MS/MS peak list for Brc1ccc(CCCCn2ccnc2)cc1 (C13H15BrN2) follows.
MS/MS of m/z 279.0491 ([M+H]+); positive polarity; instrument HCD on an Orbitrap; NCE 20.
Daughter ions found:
strong (>30%): 279.0495 [C13H16BrN2+]
medium (5-30%): 69.0446 [C3H5N2+] 168.9649 [C7H6Br+]
